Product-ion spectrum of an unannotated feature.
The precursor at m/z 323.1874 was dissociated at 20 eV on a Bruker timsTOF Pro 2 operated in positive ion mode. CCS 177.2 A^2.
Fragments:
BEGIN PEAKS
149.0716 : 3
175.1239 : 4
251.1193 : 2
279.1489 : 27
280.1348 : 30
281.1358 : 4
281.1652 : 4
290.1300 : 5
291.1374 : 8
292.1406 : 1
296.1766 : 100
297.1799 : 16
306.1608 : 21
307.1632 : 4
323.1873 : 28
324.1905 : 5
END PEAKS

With [M+H]+ as the ion type, we get M = 323.1874 - 1.0073 = 322.1801.
Elemental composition C19H22N4O (+2.4 ppm, RDBE 11), picked from 25 formulas within 10 ppm.
Diagnostic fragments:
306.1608 C19H20N3O+, loss of ammonia (H3N)
291.1374 C18H17N3O+, loss of CH6N
290.1300 C18H16N3O+, loss of CH7N
280.1348 C16H16N4O+, loss of C3H7
175.1239 C11H15N2+, loss of C8H8N2O
149.0716 C8H9N2O+, loss of C11H14N2
Substructures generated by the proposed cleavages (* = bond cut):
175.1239 *N1CCN(C2CC2)c2ccccc21
149.0716 *C(=O)c1cncnc1C(C)C
Hit: 1-cyclopropyl-4-[4-(propan-2-yl)pyrimidine-5-carbonyl]-1,2,3,4-tetrahydroquinoxaline, C19H22N4O, c1(C(C)C)ncncc1C(=O)N1CCN(C2CC2)c2ccccc21
